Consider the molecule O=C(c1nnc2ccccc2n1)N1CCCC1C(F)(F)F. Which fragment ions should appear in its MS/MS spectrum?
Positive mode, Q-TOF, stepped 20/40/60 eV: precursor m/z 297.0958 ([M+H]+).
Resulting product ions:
74.015:5, 75.023:19, 76.018:7 C5H2N+, 102.034:84, 130.040:35 C7H4N3+, 132.056:4 C7H6N3+, 158.035:19 C8H4N3O+, 166.048:3 C6H7F3NO+, 297.096:100 C13H12F3N4O+
Collision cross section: 157.1
